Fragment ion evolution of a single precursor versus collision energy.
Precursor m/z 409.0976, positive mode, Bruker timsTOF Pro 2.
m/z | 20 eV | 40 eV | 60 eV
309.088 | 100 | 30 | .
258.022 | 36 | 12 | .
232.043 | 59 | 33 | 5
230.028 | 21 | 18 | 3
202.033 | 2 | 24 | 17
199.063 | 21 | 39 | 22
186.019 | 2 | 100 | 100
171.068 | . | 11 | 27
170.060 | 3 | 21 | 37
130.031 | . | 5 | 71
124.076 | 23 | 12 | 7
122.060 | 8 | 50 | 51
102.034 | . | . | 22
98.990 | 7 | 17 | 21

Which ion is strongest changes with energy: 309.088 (C17H13N2O4+) at the low end, 186.019 (C10H4NO3+) at the high end.
- Adduct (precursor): [M+H]+
- Major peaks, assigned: 309.088 C17H13N2O4+, 186.019 C10H4NO3+, 124.076 C7H10NO+, 122.060 C7H8NO+, 102.034 C7H4N+
- Empirical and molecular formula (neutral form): C20H16N4O4S
- Structure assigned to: N-{2-[(4-methoxyphenyl)carbamoyl]-1-benzofuran-3-yl}-4-methyl-1,2,3-thiadiazole-5-carboxamide
- Please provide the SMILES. COc1ccc(NC(=O)c2oc3ccccc3c2NC(=O)c2snnc2C)cc1
